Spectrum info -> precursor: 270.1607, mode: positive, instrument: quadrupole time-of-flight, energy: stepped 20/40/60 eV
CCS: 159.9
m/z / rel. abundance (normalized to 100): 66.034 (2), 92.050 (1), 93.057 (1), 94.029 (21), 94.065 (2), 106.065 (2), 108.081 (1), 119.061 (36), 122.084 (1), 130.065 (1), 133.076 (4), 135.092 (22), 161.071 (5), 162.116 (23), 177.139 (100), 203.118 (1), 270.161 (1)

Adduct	[M+H]+
Precursor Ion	C16H20N3O+
Formula	C16H19N3O
Rdbe	9
Groups	amide; aniline nitrogen; benzene ring
Smiles	CC1CN(C)c2ccccc2N(C(=O)c2ccc[nH]2)C1
